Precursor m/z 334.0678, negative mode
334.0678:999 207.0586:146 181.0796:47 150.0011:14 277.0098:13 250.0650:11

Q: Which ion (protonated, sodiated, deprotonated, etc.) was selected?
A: [M-H]-
Q: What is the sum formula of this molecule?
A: C15H17N3O2S2
Q: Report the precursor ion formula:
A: C15H16N3O2S2-
Q: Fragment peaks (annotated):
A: 207.0586 C10H11N2OS-, 181.0796 C9H13N2S-
Q: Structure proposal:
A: CCN1CCc2c(sc(NC(=O)c3cccs3)c2C(N)=O)C1
Q: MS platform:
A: Orbitrap ID-X
Q: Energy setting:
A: NCE 20
